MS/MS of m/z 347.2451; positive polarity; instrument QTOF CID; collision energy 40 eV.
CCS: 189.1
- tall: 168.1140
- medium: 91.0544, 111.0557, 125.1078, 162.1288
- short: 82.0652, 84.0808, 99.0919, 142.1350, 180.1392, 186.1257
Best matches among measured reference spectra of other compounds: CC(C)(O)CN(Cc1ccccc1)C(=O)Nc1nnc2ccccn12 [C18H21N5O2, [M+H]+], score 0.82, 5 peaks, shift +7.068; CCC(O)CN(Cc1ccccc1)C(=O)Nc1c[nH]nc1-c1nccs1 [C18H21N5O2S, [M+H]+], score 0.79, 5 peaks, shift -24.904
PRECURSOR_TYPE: [M+H]+
Write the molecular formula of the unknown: C19H30N4O2
Major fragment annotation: 180.1392 C11H18NO+, 168.1140 C8H14N3O+, 162.1288 C11H16N+, 125.1078 C7H13N2+, 111.0557 C5H7N2O+, 91.0544 C7H7+
What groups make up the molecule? alcohol, tertiary amine, urea, benzene ring, piperazine
Any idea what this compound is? 3-benzyl-1-({1,4-diazabicyclo[2.2.2]octan-2-yl}methyl)-3-(2-hydroxy-2-methylpropyl)urea
Structure, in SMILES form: CC(C)(O)CN(Cc1ccccc1)C(=O)NCC1CN2CCN1CC2
